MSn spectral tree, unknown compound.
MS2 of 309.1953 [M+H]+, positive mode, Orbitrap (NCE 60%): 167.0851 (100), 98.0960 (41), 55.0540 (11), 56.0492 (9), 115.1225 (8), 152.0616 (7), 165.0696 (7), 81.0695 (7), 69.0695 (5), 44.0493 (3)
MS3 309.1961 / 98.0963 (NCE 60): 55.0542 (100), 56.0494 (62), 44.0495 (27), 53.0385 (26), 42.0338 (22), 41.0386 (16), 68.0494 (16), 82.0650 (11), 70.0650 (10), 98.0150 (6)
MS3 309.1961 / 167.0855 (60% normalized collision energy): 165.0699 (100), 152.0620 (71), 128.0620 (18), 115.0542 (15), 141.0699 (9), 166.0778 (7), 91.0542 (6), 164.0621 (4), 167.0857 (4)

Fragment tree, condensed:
C20H25N2O+, minus C14H13NO gives C6H12N+
C20H25N2O+, minus C7H14N2O gives C13H11+
Write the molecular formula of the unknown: C20H24N2O
Structure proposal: CC1CC(CN)CN1C(=O)Cc1ccc(-c2ccccc2)cc1
